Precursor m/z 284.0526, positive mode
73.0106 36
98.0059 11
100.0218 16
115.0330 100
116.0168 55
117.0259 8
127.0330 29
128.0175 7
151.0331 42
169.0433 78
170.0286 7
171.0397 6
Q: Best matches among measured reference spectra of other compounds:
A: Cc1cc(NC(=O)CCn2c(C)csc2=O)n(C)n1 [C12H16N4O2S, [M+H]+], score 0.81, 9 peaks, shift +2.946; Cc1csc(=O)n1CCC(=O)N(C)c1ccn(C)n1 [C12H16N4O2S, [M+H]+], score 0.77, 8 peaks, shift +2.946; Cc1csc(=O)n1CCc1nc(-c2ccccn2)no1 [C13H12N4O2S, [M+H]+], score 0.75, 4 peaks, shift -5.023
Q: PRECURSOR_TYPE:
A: [M+H]+
Q: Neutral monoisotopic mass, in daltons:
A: 283.0449
Q: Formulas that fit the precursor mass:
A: C8H14NO8P (-1.3 ppm), C11H13N3O2S2 (+1.4 ppm), C13H14ClNO2S (+6.9 ppm), C9H4F3N7O (+8.4 ppm); 46 CHNOPSFCl formulas within 10 ppm
Q: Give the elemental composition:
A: C11H13N3O2S2
Q: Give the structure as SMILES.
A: Cc1csc(=O)n1CCc1nc(C2CSC2)no1
Q: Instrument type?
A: Bruker timsTOF Pro 2
Q: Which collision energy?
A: 40 eV
Q: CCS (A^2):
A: 154.0
